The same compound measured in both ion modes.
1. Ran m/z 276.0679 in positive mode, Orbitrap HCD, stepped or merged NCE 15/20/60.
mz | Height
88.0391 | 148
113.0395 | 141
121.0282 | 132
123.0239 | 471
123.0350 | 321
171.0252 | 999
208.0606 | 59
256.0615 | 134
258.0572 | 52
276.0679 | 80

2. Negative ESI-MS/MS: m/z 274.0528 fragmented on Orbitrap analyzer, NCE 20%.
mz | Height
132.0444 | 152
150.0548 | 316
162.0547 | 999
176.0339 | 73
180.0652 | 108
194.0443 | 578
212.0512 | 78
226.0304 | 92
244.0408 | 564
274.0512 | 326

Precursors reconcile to 275.0606 from 276.0679 as [M+H]+; 275.0601 from 274.0528 as [M-H]-.
{"formula": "C11H11F2NO5", "fragments": "from the [M+H]+ precursor, 256.0615 C11H11FNO5+, 171.0252 C8H5F2O2+, 123.0239 C7H4FO+, 121.0282 C7H5O2+, 88.0391 C3H6NO2+", "smiles": "O=C(NC(CO)C(=O)O)c1ccccc1OC(F)F"}
